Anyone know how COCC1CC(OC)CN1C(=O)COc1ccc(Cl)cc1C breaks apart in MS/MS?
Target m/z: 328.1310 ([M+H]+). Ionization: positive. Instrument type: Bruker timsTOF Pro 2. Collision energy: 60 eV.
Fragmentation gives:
ProductMz:
68.0507; 80.0503; 82.0660; 84.0452; 89.0391; 99.0009; 110.0611; 125.0164
relative abundance:
16; 37; 39; 23; 21; 13; 23; 100
assignment:
C4H6N+; C5H6N+; C5H8N+; C4H6NO+; C7H5+; C5H4Cl+; C6H8NO+; C7H6Cl+
Collision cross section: 176.9
